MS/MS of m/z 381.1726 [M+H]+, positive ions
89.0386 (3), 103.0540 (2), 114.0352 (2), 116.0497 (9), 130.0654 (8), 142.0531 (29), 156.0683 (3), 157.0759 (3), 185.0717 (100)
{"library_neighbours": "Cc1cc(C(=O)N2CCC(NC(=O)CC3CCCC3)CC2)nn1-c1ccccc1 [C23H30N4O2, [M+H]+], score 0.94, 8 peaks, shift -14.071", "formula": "C21H21FN4O2", "smiles": "n1cccc(F)c1OC1CCN(C(=O)c2cc(C)n(-c3ccccc3)n2)CC1", "instrument": "Bruker timsTOF Pro 2", "collision_energy": "60 eV", "ccs": "194.7"}
